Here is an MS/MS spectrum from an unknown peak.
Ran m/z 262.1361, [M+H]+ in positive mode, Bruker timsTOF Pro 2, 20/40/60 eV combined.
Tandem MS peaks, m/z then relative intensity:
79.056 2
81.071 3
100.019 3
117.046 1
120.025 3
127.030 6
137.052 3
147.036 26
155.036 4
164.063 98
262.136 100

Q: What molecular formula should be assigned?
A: C14H16FN3O
Q: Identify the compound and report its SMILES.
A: OC1CCC(Nc2ncnc3cccc(F)c23)CC1
